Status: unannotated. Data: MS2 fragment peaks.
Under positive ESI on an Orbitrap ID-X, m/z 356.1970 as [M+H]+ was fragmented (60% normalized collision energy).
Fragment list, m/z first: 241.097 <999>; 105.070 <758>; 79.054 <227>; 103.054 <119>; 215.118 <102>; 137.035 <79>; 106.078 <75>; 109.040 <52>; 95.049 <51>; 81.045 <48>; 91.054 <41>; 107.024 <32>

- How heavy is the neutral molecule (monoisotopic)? 355.1896
- Annotate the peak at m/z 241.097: C14H13N2O2+
- Neutral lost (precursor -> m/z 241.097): C6H13NO
- Molecular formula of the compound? C20H25N3O3
- Degrees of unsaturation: 10
- Report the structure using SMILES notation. Cc1cccc(Oc2ccc(NC(=O)NC3(C)CCOCC3)cn2)c1C
